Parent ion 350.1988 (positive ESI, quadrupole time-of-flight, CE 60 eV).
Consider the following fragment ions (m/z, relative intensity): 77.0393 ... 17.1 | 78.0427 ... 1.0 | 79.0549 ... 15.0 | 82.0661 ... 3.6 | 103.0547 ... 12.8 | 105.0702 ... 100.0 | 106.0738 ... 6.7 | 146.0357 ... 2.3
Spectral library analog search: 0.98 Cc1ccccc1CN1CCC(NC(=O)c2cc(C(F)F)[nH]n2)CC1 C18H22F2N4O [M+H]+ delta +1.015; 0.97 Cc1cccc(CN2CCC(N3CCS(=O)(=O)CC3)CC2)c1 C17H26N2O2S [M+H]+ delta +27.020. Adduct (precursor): [M+H]+. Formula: C20H23N5O. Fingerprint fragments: 77.0393 = phenyl. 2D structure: Cc1cccc(CN2CCC(NC(=O)c3cccc4nn[nH]c34)CC2)c1.
